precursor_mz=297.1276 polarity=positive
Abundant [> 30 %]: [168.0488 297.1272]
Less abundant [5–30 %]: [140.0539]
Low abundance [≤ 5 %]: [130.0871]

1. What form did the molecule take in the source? [M+H]+
2. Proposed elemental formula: C14H20N2O3S
3. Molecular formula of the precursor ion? C14H21N2O3S+
4. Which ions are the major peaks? 168.0488 C8H10NOS+, 140.0539 C7H10NS+, 130.0871 C6H12NO2+
5. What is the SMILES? Cc1nc(CCCC(=O)N2CCC(C(=O)O)CC2)cs1
6. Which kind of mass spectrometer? Bruker timsTOF Pro 2
7. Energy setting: 20 eV
8. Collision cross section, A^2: 169.7
